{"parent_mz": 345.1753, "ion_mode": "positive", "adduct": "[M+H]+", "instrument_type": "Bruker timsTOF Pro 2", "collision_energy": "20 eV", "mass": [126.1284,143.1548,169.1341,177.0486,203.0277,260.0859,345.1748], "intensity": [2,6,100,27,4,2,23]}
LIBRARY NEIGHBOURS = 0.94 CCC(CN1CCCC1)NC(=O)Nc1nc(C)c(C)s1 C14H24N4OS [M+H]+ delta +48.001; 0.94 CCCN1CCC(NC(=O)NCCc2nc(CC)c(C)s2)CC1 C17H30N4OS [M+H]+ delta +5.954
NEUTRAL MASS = 344.1671
FORMULA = C18H24N4OS
FRAGMENTS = 203.0277 C10H7N2OS+, 177.0486 C9H9N2S+, 169.1341 C9H17N2O+, 143.1548 C8H19N2+
SMILES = CC(CN1CCCCC1)NC(=O)Nc1nc(-c2ccccc2)cs1
